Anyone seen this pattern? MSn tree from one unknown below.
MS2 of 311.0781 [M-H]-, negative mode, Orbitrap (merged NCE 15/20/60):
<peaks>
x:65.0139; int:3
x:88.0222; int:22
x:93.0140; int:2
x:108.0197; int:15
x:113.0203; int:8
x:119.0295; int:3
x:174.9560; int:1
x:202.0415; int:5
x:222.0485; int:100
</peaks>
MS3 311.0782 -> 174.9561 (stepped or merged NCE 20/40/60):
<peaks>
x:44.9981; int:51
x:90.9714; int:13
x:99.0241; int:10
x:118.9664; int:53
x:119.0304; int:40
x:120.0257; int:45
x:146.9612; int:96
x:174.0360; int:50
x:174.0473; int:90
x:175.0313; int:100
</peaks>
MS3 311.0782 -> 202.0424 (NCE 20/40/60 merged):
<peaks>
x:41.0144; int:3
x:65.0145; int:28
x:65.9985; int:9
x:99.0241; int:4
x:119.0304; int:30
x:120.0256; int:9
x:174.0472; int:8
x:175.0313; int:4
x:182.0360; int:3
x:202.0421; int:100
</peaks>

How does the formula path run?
C13H13F2N4OS- -(C3H8FNS)-> C10H5FN3O-
{"formula": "C13H14F2N4OS", "smiles": "CC(C(N)=S)C(O)(Cn1cncn1)c1cc(F)ccc1F"}
